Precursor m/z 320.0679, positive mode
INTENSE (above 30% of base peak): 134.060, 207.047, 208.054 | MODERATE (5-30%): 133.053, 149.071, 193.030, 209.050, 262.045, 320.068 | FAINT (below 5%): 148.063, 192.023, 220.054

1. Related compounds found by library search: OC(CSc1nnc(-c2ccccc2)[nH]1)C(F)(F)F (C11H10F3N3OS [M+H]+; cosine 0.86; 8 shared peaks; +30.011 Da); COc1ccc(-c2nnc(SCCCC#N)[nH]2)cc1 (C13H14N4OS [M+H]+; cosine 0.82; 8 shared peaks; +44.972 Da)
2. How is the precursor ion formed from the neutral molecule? [M+H]+
3. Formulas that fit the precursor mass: C12H12F3N3O2S (+1.2 ppm), C18H10FN3S (+8.4 ppm), C7H19ClN5O3PS (-8.9 ppm); 72 CHNOPSFCl formulas within 10 ppm
4. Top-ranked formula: C12H12F3N3O2S
5. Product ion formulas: 262.045 C12H9FN3OS+, 220.054 C10H10N3OS+, 208.054 C9H10N3OS+, 192.023 C8H6N3OS+
6. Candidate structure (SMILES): c1(SCC(O)C(F)(F)F)nnc(-c2ccc(OC)cc2)[nH]1
7. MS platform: Bruker timsTOF Pro 2
8. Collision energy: 40 eV
9. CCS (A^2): 167.2
